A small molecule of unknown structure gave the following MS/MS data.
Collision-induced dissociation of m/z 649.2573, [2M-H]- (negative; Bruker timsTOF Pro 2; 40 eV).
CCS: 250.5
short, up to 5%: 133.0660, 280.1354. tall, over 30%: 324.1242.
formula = C19H19NO4
groups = carboxylic acid, amide, benzene ring
smiles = O=C(O)c1cccc(CCNC(=O)C2CCOc3ccccc32)c1
